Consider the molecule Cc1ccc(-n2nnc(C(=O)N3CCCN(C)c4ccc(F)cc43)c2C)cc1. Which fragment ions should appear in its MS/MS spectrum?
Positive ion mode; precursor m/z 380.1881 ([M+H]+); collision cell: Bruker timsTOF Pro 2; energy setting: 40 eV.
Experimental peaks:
132.082 100
288.116 66
144.082 38
302.131 31 C19H16N3O+
289.132 31
172.077 31 C11H10NO+
91.055 25
276.133 22
174.092 17 C11H12NO+
261.122 16
274.100 16 C17H12N3O+
151.067 15 C8H8FN2+
317.154 14 C20H19N3O+
245.110 13
274.136 13
275.124 10
304.146 10
189.083 10 C11H10FN2+
262.119 9
217.079 8
